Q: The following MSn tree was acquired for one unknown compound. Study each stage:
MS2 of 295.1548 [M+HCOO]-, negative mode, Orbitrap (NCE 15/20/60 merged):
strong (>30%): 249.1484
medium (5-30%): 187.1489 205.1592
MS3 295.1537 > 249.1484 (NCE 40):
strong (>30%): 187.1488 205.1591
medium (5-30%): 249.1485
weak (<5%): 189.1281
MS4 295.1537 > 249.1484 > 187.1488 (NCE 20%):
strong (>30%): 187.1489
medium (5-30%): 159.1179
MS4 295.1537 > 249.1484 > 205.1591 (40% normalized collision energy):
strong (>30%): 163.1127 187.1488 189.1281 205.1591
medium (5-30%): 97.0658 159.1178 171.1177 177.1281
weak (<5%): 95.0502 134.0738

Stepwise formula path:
C16H23O5- -(CH2O2)-> C15H21O3- -(CH2O3)-> C14H19-
C16H23O5- -(CH2O2)-> C15H21O3- -(CO2)-> C14H21O-
1. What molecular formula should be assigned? C15H22O3
2. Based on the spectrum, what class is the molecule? Prenol lipids / Sesquiterpenoids
3. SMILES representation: CC1CCC2C(C(=O)O)=CC3(O)CC(C)(C)CC123
